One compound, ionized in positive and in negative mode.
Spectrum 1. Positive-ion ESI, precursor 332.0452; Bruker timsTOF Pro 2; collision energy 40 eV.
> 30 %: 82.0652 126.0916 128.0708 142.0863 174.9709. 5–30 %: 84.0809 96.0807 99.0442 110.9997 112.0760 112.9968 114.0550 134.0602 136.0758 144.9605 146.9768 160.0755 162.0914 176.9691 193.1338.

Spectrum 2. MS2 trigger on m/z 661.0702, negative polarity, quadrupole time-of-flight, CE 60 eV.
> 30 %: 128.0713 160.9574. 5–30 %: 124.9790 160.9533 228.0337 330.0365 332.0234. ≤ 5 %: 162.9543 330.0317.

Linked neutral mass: 331.0379 from 332.0452 as [M+H]+; 331.0387 from 661.0702 as [2M-H]-
Chemical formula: C14H15Cl2NO4
Key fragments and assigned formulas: from the [2M-H]- precursor, 228.0337 C11H12Cl2N-, 160.9574 C6H3Cl2O-, 128.0713 C6H10NO2-, 124.9790 C6H2ClO-
Structural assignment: O=C(O)C1CCN(C(=O)COc2cc(Cl)cc(Cl)c2)CC1
Proposed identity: 1-[2-(3,5-dichlorophenoxy)acetyl]piperidine-4-carboxylic acid
